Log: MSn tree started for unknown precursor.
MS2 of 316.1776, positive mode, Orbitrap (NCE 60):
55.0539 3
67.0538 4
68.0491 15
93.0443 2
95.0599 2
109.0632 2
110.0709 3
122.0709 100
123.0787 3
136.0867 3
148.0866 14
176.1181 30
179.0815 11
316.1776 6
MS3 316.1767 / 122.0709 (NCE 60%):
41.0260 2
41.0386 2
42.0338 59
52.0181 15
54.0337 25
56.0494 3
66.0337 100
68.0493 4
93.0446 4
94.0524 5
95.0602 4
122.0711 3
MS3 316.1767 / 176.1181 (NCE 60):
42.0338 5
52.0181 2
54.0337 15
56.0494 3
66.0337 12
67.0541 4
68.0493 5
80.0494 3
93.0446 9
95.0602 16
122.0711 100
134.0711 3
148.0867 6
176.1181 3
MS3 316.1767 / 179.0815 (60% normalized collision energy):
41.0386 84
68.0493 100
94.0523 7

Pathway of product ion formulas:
C16H22N5O2+, minus C10H14N2O2 gives C6H8N3+
C16H22N5O2+, minus C6H8N2O2 gives C10H14N3+
C16H22N5O2+, minus C7H11N3 gives C9H11N2O2+
What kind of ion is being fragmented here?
[M+H]+
Q: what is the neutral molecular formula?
C16H21N5O2
Deduced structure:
Cc1cc(N2CCC(N3CC(=O)N(C4CC4)C3=O)CC2)ncn1
